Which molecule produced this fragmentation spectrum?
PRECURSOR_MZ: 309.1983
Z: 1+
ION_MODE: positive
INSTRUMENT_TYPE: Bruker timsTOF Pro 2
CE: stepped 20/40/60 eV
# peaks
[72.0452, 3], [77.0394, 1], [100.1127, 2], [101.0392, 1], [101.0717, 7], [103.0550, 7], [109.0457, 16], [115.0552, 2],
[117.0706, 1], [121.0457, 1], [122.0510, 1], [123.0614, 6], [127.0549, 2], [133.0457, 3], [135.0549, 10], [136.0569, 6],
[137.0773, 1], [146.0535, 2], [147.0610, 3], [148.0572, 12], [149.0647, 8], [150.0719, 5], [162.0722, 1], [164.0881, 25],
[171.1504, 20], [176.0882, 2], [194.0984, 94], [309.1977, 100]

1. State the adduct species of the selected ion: [M+H]+
2. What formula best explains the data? C17H25FN2O2
3. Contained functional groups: amide; tertiary amine; benzene ring; morpholine; aryl fluoride
4. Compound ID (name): 2-[2-(3-fluorophenyl)morpholin-4-yl]-N-(3-methylbutan-2-yl)acetamide
5. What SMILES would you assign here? CC(C)C(C)NC(=O)CN1CCOC(c2cccc(F)c2)C1
